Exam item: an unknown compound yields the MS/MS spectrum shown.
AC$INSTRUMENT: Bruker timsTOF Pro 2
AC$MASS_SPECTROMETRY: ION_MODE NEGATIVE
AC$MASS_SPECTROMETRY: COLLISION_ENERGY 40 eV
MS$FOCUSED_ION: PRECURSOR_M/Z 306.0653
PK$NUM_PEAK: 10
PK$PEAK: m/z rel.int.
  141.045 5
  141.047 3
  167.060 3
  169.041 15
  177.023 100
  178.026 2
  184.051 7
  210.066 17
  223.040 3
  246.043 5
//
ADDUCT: [M-H]-
FORMULA: C14H14ClN3O3
SMILES: Clc1ccccc1-c1n[nH]cc1C(=O)NC(C)C(=O)OC
NAME: methyl (2S)-2-{[3-(2-chlorophenyl)-1H-pyrazol-4-yl]formamido}propanoate
